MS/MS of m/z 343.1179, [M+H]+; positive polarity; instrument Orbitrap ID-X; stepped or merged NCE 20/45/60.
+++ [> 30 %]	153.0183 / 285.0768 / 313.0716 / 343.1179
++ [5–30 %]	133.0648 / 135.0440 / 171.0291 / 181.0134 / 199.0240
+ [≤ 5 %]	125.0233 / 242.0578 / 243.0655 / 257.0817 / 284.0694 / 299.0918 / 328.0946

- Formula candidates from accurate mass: C19H18O6 (+0.8 ppm), C12H15F5N4O2 (-2.6 ppm), C7H18F4N6O3S (+2.6 ppm); 40 CHNOPSFCl formulas within 5 ppm
- Which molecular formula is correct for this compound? C19H18O6
- Annotated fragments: 328.0946 C18H16O6+; 313.0716 C17H13O6+; 285.0768 C16H13O5+; 153.0183 C7H5O4+
- What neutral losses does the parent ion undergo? CH3 (a methyl radical) to 328.0946
- Identify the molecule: 6-Demethoxytangeretin
- Canonical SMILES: COc1ccc(-c2cc(=O)c3c(OC)cc(OC)c(OC)c3o2)cc1
- Top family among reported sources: Rutaceae
